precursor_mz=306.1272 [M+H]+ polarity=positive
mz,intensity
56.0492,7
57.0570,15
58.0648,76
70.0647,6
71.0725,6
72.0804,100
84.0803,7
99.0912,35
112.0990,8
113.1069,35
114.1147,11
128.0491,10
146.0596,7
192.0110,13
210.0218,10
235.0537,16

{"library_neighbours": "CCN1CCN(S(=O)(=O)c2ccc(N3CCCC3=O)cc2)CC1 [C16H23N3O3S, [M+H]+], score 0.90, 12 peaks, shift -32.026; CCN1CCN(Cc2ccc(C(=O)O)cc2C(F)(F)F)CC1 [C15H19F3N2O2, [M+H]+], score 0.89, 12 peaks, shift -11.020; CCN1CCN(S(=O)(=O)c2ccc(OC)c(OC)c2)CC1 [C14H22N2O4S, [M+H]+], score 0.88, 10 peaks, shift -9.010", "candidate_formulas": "C15H19N3O2S (+0.4 ppm), C10H22F2NO5P (-1.4 ppm), C12H17F6NO (-4.9 ppm); 20 CHNOPSFCl formulas within 5 ppm", "formula": "C15H19N3O2S", "smiles": "CCN1CCN(S(=O)(=O)c2cccc3cccnc23)CC1", "instrument": "Orbitrap ID-X", "collision_energy": "45% (normalized)"}
